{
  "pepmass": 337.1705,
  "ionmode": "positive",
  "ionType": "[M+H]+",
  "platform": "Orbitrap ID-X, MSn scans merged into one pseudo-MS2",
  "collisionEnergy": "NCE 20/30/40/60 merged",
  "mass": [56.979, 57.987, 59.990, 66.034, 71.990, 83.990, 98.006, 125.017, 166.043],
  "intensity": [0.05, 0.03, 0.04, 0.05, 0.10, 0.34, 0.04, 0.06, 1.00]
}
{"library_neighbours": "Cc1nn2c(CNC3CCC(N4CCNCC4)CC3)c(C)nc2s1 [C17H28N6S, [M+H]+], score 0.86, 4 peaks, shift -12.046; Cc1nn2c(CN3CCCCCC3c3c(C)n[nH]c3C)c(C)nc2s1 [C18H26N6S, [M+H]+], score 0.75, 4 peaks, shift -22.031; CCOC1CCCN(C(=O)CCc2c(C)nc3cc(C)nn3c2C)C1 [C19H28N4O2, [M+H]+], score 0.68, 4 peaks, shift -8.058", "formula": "C16H24N4O2S", "fragments": "166.043 C7H8N3S+, 66.034 C4H4N+", "smiles": "Cc1nn2c(CNC3CCOC4(CCOCC4)C3)c(C)nc2s1"}
